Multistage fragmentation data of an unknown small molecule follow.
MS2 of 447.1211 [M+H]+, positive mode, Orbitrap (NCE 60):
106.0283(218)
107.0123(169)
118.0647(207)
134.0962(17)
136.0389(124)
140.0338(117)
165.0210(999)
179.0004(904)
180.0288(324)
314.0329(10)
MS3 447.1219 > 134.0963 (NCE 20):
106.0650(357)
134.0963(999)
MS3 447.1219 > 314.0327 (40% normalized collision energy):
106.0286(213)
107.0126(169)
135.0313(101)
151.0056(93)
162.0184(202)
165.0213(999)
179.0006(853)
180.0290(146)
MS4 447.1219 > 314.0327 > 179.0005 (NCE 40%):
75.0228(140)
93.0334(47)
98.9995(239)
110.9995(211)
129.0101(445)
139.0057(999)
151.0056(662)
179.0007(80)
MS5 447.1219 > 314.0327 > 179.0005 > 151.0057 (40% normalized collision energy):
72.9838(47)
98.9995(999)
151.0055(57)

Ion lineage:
C24H20ClN4O3+ -(C15H8ClN3O3)-> C9H12N+
C24H20ClN4O3+ -(C9H11N)-> C15H9ClN3O3+ -(C7H5NO2)-> C8H4ClN2O+ -(CO)-> C7H4ClN2+
Question: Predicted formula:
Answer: C24H19ClN4O3
Question: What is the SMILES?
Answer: O=C(Cn1cccc(-c2nc(-c3ccc(Cl)cc3)no2)c1=O)N1CCCc2ccccc21
